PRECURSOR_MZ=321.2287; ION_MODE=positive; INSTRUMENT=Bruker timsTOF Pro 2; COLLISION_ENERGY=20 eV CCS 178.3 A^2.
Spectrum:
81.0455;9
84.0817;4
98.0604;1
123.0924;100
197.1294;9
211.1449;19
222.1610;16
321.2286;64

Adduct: [M+H]+
Neutral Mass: 320.2212
Precursor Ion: C17H29N4O2+
Formula: C17H28N4O2
Smiles: COC1CC(C(=O)N2CCCC2)N(Cc2cnn(C(C)C)c2)C1
Name: 4-{[(2S,4S)-4-methoxy-2-(pyrrolidine-1-carbonyl)pyrrolidin-1-yl]methyl}-1-(propan-2-yl)-1H-pyrazole
